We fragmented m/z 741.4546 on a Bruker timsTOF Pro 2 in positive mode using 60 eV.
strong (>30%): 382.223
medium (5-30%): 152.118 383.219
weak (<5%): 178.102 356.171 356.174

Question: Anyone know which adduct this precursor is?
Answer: [2M+Na]+
Question: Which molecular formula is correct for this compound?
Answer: C19H29N5O2
Question: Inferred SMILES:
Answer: CN(C)C(=O)N1CCC(C(=O)N2CCN(Cc3cccnc3)CC2)CC1
